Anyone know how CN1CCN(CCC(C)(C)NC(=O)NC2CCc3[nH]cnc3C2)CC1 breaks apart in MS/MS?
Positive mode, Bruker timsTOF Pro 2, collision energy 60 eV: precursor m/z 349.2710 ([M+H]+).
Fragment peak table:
strong (>30%): 113.1079 [C6H13N2+] 121.0766 [C7H9N2+]
medium (5-30%): 70.0657 [C4H8N+] 77.0392 94.0658 [C6H8N+] 98.0840 [C5H10N2+] 104.0499 [C7H6N+] 129.1026 [C6H13N2O+] 164.0825 [C8H10N3O+]
weak (<5%): 95.0606 [C5H7N2+] 101.0710 [C4H9N2O+] 101.1071 [C5H13N2+] 119.0601 [C7H7N2+] 212.1770 [C11H22N3O+]
Ion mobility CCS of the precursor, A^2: 185.1
